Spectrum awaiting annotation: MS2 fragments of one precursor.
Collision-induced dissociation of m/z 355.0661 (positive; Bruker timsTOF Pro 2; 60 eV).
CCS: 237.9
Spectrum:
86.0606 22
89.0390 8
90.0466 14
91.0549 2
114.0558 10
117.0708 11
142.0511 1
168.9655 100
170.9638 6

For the [M+H]+ case the neutral comes to 355.0661 - 1.0073 = 354.0588 Da.
Allowing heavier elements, C15H19BrN2O3 fits at +2.6 ppm (RDBE 7).
Peak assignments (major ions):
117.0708 C9H9+, loss of C6H11BrN2O3
114.0558 C5H8NO2+, loss of C10H12BrNO
86.0606 C4H8NO+, loss of C11H12BrNO2
Which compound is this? N-[2-(2-bromophenyl)propan-2-yl]-2-(3-oxomorpholin-4-yl)acetamide, C15H19BrN2O3, SMILES CC(C)(NC(=O)CN1CCOCC1=O)c1ccccc1Br.
